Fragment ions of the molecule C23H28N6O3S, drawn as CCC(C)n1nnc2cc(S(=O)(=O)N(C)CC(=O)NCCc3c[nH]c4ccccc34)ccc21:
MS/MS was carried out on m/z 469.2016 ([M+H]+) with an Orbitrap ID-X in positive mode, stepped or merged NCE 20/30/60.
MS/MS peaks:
|m/z|rel. int.|Ion|
|-----|-----|-----|
|44.0494|0.053|C2H6N+|
|90.0336|0.106||
|117.0697|0.047||
|143.0728|0.044|C10H9N+|
|144.0806|1.000|C10H10N+|
|200.0125|0.083||
|214.1340|0.099|C13H16N3+|
|238.0646|0.065|C10H12N3O2S+|
|256.0752|0.141||
|281.1070|0.116|C12H17N4O2S+|
|326.1283|0.061|C13H20N5O3S+|
|469.2014|0.302|C23H29N6O3S+|
